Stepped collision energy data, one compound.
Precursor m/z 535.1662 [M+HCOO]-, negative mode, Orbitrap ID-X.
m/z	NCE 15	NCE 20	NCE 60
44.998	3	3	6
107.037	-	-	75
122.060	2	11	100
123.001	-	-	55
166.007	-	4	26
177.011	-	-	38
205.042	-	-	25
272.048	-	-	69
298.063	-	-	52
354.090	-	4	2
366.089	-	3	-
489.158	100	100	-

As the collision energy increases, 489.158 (C26H25N4O4S-) gives way to 122.060 (C7H8NO-) as the dominant ion.
Annotate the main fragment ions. 489.158 C26H25N4O4S-, 205.042 C10H9N2OS-, 177.011 C8H5N2OS-, 166.007 C6H4N3OS-, 123.001 C5H3N2S-, 122.060 C7H8NO-
What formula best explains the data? C26H26N4O4S
Class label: Organoheterocyclic compounds / Thienopyrimidines
Proper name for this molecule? N-(3-METHOXYPHENYL)-1-[3-(3-METHOXYPHENYL)-4-OXO-3H,4H-THIENO[3,2-D]PYRIMIDIN-2-YL]PIPERIDINE-3-CARBOXAMIDE
Translate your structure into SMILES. COc1cccc(NC(=O)C2CCCN(c3nc4ccsc4c(=O)n3-c3cccc(OC)c3)C2)c1
